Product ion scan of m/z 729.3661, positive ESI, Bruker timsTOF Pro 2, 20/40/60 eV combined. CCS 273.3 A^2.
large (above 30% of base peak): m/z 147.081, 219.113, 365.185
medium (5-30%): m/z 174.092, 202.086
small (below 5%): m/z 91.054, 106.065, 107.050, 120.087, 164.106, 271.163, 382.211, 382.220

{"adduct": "[2M+H]+", "formula": "C22H24N2O3", "diagnostic_ions": "91.054 = benzyl/tropylium", "smiles": "O=C(Cc1ccc(NC(=O)C2CC2)cc1)NC1CCCOc2ccccc21", "name": "N-(4-{[(2,3,4,5-tetrahydro-1-benzoxepin-5-yl)carbamoyl]methyl}phenyl)cyclopropanecarboxamide"}
